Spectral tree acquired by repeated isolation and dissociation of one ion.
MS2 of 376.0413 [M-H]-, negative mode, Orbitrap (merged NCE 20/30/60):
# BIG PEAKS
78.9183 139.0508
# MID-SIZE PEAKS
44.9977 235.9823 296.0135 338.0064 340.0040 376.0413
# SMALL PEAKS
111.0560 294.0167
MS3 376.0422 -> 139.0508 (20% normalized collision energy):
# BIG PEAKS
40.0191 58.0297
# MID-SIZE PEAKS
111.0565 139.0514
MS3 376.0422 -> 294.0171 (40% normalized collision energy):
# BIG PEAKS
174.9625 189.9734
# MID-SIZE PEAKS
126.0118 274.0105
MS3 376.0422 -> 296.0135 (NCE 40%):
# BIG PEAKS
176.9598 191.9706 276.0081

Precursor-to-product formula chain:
C15H15BrN5O2- -(C9H8BrN3)-> C6H7N2O2-
{"formula": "C15H16BrN5O2", "smiles": "Brc1ccccc1-n1cc(NC(=O)NC2CCN(C)C2=O)cn1"}
